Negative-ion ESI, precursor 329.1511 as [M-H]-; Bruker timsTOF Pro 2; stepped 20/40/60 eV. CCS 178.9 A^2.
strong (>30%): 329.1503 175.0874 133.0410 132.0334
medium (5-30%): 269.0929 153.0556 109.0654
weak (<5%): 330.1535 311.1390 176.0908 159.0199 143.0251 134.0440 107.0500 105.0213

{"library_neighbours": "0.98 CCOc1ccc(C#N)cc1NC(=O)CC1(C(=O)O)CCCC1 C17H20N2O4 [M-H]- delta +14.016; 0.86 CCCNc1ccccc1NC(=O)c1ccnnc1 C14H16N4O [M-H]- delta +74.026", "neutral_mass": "330.1580", "formula": "C18H22N2O4", "fragments": "269.0929 C15H13N2O3-; 175.0874 C10H11N2O-; 153.0556 C8H9O3-; 133.0410 C7H5N2O-; 132.0334 C7H4N2O-; 109.0654 C7H9O-", "smiles": "OC(=O)C1(CC(=O)Nc2cc(C#N)ccc2OC(C)C)CCCC1"}
